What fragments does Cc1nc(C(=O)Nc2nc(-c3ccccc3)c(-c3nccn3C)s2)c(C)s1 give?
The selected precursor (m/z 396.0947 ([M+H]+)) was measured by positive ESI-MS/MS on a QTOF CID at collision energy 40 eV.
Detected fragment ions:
tall	140.017 283.065
medium	396.095 257.086 98.991
short	114.038 258.079 230.075 215.063
CCS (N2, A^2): 197.8
